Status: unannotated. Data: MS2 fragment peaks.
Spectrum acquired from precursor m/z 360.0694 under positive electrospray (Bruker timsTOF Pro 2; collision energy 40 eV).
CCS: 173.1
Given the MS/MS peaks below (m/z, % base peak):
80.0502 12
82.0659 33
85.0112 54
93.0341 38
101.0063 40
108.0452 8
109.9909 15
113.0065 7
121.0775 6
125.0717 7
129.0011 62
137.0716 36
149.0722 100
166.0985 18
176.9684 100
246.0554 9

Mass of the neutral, [M+H]+ basis: 360.0694 - 1.0073 = 359.0621 Da
Mass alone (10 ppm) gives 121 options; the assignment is C13H17N3O5S2, error +3.2 ppm, RDBE 7.
Explained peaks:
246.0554 C8H12N3O4S+, loss of C5H6OS
176.9684 C5H5O3S2+, loss of C8H13N3O2
166.0985 C8H12N3O+, loss of C5H6O4S2
149.0722 C8H9N2O+, loss of C5H9NO4S2
137.0716 C7H9N2O+, loss of C6H9NO4S2
101.0063 C4H5OS+, loss of C9H13N3O4S
85.0112 C4H5S+, loss of C9H13N3O5S
82.0659 C5H8N+, loss of C8H10N2O5S2
80.0502 C5H6N+, loss of C8H12N2O5S2
On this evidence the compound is 3-methoxy-N-{[(2R,5S)-5-(3-methyl-1,2,4-oxadiazol-5-yl)oxolan-2-yl]methyl}thiophene-2-sulfonamide (C13H17N3O5S2), SMILES COc1ccsc1S(=O)(=O)NCC1CCC(c2nc(C)no2)O1.
